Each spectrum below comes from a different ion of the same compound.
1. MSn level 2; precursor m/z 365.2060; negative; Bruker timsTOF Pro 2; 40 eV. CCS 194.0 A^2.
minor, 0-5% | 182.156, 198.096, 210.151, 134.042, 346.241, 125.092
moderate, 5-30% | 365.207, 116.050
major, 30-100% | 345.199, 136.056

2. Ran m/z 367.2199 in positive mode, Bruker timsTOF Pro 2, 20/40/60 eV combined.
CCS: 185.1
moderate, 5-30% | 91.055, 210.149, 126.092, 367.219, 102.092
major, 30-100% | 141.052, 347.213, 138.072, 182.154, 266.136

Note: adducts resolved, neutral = 366.2133 from 365.2060 as [M-H]-, 366.2126 from 367.2199 as [M+H]+.
formula	C20H28F2N2O2
fragments	from the [M-H]- precursor, 345.199 C20H26FN2O2-, 210.151 C12H20NO2-, 182.156 C11H20NO-, 136.056 C8H7FN-, 116.050 C8H6N-
smiles	CC(C)(C)C(=O)NC1CCC(C(=O)NCc2ccc(C(F)F)cc2)CC1
